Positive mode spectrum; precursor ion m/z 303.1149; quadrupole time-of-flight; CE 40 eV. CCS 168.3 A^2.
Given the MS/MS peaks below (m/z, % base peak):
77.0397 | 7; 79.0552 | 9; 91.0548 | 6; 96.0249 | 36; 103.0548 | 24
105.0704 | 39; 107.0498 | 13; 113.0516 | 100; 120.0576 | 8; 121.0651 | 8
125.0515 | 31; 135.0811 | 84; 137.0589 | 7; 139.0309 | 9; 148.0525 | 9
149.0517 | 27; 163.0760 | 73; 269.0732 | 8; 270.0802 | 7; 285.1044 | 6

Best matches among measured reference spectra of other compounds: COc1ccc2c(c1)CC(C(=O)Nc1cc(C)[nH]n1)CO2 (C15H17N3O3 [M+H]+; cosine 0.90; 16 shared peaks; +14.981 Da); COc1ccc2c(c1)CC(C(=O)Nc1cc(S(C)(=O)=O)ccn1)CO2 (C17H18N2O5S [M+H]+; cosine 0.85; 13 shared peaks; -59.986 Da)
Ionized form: [M+H]+
Monoisotopic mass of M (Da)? 302.1067
Candidate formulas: C15H20ClFO3 (-2.9 ppm), C16H15FN2O3 (+3.2 ppm), C11H21F2O5P (-6.1 ppm), C11H13F3N6O (-8.8 ppm), C9H20F2N4OS2 (+9.8 ppm); 51 CHNOPSFCl formulas within 10 ppm
Give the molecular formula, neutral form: C16H15FN2O3
Major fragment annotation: 113.0516 C5H6FN2+, 105.0704 C8H9+, 96.0249 C5H3FN+
Structural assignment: c1(F)ccc(NC(=O)C2COc3ccc(OC)cc3C2)nc1
